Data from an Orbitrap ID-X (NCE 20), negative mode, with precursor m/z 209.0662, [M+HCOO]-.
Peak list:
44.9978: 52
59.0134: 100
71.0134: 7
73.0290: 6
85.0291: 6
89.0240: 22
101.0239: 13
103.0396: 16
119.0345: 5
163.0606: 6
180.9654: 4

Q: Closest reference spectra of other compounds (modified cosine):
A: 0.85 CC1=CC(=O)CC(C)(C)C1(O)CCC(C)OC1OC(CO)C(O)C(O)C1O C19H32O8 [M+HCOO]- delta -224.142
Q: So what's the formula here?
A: C6H12O5
Q: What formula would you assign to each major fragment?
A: 163.0606 C6H11O5-; 103.0396 C4H7O3-; 101.0239 C4H5O3-; 89.0240 C3H5O3-; 85.0291 C4H5O2-; 71.0134 C3H3O2-; 59.0134 C2H3O2-; 44.9978 CHO2-
Q: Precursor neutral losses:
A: CH2O2 (formic acid from the adduct) to 163.0606
Q: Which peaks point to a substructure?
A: 59.0134 = acetate or sugar cross-ring ion
Q: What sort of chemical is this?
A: Carbohydrates and carbohydrate conjugates
Q: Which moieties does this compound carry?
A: alcohol
Q: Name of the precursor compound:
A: alpha-L-Rhamnose
Q: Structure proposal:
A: CC1OC(O)C(O)C(O)C1O
Q: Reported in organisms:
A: Dipsacus azureus
